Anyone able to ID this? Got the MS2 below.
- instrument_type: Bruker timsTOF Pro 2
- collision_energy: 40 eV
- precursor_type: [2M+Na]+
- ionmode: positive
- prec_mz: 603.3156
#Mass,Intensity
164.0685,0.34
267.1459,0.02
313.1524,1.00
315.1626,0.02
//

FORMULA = C16H22N2O3
SMILES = CCN(C(=O)CN1CCCCC1C(=O)O)c1ccccc1
NAME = 1-{[ethyl(phenyl)carbamoyl]methyl}piperidine-2-carboxylic acid
